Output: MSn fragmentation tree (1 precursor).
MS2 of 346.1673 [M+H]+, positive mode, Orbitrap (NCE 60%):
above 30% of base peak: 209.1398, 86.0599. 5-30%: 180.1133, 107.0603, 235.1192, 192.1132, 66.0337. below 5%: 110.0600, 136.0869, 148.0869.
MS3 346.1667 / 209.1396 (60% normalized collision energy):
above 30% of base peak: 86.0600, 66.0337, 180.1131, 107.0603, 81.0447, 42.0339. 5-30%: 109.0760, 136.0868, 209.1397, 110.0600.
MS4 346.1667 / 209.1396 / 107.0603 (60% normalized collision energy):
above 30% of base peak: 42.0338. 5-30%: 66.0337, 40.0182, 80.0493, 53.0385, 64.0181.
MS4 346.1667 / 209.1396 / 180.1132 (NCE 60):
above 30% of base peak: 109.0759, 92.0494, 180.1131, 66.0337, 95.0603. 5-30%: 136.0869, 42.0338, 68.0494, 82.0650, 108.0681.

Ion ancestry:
C17H21FN5O2+, minus C7H4FNO gives C10H17N4O+, minus C4H10N2O gives C6H7N2+
C17H21FN5O2+, minus C7H4FNO gives C10H17N4O+, minus CH3N gives C9H14N3O+
1. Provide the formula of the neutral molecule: C17H20FN5O2
2. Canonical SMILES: Cc1cc(N2CCOCC2)nc(CNC(=O)Nc2ccccc2F)n1
